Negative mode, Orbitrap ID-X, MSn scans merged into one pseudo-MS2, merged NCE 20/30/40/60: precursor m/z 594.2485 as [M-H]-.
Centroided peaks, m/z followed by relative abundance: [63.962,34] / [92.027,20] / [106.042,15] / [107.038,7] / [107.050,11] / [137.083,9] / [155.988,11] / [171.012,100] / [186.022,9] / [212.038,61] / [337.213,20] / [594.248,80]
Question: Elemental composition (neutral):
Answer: C29H37N7O5S
Question: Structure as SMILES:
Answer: COc1ccc(S(=O)(=O)NC(CNc2nc(C)nc(N3CCC(c4ccc5c(n4)NCCC5)CC3)c2C)C(=O)O)cc1
